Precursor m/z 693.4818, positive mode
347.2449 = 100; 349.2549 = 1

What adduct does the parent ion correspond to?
[2M+H]+
What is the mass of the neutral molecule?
346.2369
Give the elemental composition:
C19H30N4O2
MS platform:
Bruker timsTOF Pro 2
Which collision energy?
20 eV
CCS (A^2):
267.0
